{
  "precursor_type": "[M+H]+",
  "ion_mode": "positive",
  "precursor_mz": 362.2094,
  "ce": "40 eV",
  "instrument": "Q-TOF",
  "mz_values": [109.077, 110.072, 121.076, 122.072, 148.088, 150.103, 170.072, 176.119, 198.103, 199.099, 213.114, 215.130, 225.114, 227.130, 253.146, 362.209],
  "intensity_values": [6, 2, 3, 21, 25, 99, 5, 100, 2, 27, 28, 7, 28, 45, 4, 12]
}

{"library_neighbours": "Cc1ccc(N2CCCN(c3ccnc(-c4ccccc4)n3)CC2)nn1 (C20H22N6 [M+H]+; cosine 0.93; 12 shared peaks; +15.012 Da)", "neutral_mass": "361.2015", "formula": "C20H23N7", "smiles": "Cc1ccc(N2CCCN(c3cc(C)nc(-c4ccccn4)n3)CC2)nn1"}
